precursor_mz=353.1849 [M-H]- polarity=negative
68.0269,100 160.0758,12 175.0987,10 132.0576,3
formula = C17H22N8O
fragments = 175.0987 C9H11N4-; 68.0269 C2H2N3-
smiles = Cc1nn(C)c(C)c1-c1cc(C(=O)N2CCCC2Cn2cncn2)[nH]n1
name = 1',3',5'-trimethyl-5-{2-[(1H-1,2,4-triazol-1-yl)methyl]pyrrolidine-1-carbonyl}-1H,1'H-3,4'-bipyrazole
instrument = Bruker timsTOF Pro 2
collision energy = 60 eV
ccs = 192.0
